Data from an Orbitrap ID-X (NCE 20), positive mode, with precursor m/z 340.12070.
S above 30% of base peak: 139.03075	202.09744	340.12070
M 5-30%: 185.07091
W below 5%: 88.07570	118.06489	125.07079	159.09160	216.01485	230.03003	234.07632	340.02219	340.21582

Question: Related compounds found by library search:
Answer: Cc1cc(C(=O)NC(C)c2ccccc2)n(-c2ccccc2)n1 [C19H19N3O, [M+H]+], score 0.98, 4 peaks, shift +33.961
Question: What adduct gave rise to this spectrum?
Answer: [M+H]+
Question: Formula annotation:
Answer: C19H18ClN3O
Question: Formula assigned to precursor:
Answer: C19H19ClN3O+
Question: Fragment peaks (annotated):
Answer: 202.09744 C11H12N3O+; 185.07091 C11H9N2O+; 139.03075 C8H8Cl+
Question: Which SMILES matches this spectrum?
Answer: Cc1c(C(=O)NC(C)c2ccc(Cl)cc2)cnn1-c1ccccc1
